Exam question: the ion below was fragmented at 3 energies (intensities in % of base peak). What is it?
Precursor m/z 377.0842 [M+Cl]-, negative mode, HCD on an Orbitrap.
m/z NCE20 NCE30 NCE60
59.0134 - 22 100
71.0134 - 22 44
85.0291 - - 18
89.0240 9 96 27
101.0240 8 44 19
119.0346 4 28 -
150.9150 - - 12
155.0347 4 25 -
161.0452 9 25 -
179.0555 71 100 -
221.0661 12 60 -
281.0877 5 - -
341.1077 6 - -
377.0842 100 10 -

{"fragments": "221.0661 C8H13O7-; 179.0555 C6H11O6-; 161.0452 C6H9O5-; 155.0347 C7H7O4-; 119.0346 C4H7O4-; 101.0240 C4H5O3-; 89.0240 C3H5O3-; 85.0291 C4H5O2-", "formula": "C12H22O11", "smiles": "O=CC(O)C(O)C(O)C(O)COC1OC(CO)C(O)C(O)C1O", "name": "Melibiose, pure"}
